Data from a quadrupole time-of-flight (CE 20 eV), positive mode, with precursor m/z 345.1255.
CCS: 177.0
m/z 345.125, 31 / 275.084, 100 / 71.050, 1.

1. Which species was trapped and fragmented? [M+H]+
2. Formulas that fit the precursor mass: C18H17FN2O4 (+2.9 ppm), C16H19F3N2OS (+3.5 ppm), C16H25O4PS (-8.4 ppm), C16H17ClN6O (+8.7 ppm); 83 CHNOPSFCl formulas within 10 ppm
3. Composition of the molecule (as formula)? C18H17FN2O4
4. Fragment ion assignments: 275.084 C14H12FN2O3+
5. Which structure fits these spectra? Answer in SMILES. C1OCCC1Oc1cc(C(=O)N2CCOc3ccc(F)cc32)ccn1
